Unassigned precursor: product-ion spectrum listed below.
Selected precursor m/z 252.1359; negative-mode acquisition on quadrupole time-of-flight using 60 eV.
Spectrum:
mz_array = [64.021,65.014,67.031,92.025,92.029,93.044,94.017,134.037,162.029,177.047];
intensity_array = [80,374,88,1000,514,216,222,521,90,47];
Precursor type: [M-H]-. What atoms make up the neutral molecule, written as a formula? C12H19N3O3. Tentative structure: CCOC(=O)C(C)(NC(=O)c1cc[nH]n1)C(C)C. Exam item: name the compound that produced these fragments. ethyl 2,3-dimethyl-2-[(1H-pyrazol-3-yl)formamido]butanoate.
